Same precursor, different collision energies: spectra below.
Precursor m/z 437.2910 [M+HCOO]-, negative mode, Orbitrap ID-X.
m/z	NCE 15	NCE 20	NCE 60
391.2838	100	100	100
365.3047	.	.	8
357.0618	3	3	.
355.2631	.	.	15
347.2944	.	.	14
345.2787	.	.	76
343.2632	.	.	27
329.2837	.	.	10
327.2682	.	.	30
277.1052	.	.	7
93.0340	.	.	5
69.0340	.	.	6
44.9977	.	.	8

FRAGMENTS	391.2838 C24H39O4-, 355.2631 C24H35O2-, 347.2944 C23H39O2-, 345.2787 C23H37O2-, 343.2632 C23H35O2-, 327.2682 C23H35O-
FORMULA	C24H40O4
NP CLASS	Terpenoids > Steroids > Cholane steroids
SMILES	CC(CCC(=O)O)C1CCC2C3CCC4CC(O)CCC4(C)C3CC(O)C12C
NAME	Deoxycholic acid
